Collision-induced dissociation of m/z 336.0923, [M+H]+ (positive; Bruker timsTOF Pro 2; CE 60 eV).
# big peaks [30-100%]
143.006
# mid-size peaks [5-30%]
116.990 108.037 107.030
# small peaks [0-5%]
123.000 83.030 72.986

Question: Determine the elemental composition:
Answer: C16H15ClFN3O2
Question: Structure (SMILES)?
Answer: CN(Cc1c(F)cccc1Cl)C(=O)c1cc(=O)[nH]c(C2CC2)n1
Question: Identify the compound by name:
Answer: N-[(2-chloro-6-fluorophenyl)methyl]-2-cyclopropyl-N-methyl-6-oxo-1,6-dihydropyrimidine-4-carboxamide
